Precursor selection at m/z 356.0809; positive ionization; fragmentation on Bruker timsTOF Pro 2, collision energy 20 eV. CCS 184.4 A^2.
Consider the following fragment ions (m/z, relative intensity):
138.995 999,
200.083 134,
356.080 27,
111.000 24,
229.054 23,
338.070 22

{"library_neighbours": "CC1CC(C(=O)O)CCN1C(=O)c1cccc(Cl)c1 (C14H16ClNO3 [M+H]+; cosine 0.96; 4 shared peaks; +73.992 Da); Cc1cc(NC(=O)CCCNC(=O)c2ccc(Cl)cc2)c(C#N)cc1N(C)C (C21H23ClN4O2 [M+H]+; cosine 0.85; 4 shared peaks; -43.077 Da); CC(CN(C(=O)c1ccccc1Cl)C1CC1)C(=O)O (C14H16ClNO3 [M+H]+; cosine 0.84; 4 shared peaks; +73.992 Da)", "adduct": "[M+H]+", "formula": "C18H14ClN3O3", "precursor_ion": "C18H15ClN3O3+", "fragments": "138.995 C7H4ClO+", "groups": "amide; benzene ring; aryl chloride", "smiles": "Cc1cc(C(=O)Nc2ccccc2NC(=O)c2ccc(Cl)cc2)on1"}
